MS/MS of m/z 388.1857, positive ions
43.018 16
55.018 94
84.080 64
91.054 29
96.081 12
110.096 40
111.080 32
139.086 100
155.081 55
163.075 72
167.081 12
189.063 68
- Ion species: [M+H]+
- Formula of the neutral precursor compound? C20H25N3O5
- Characteristic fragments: 91.054 = benzyl/tropylium
- Note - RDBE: 10
- Groups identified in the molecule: amide, imide, urea, benzene ring
- Best-matching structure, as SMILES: O=C(CCN1C(=O)NC2(CCCC2)C1=O)NCCc1ccc2c(c1)OCCO2
- Which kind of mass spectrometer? Orbitrap ID-X
- Which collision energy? NCE 60
